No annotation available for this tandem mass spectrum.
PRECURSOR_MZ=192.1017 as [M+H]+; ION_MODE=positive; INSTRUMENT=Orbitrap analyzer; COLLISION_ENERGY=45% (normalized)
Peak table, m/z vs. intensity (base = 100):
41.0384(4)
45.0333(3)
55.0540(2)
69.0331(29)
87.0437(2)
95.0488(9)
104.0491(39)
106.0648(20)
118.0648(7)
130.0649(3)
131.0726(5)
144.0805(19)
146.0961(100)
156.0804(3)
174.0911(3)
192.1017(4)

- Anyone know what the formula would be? C11H13NO2
- Output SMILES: O=C(O)C1CCN(c2ccccc2)C1
